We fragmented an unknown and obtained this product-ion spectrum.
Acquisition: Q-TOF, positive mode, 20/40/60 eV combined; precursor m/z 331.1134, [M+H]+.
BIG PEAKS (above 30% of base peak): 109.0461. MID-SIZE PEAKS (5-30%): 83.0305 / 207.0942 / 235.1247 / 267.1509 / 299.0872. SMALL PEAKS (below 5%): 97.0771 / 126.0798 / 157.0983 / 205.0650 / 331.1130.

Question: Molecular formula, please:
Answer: C14H19FN2O4S
Question: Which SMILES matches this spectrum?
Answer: COC(=O)N1CCCN(S(=O)(=O)Cc2cccc(F)c2)CC1
